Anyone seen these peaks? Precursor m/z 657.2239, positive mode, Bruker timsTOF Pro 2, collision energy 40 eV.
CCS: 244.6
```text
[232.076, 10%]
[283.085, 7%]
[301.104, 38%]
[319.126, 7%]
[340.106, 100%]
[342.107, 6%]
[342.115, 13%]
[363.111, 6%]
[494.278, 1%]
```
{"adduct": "[2M+Na]+", "formula": "C16H16FN3O3", "groups": "amide, benzene ring, pyridine, aryl fluoride", "smiles": "N(C(=O)C(C)NC(C)=O)c1ccc(Oc2ccc(F)cc2)cn1"}
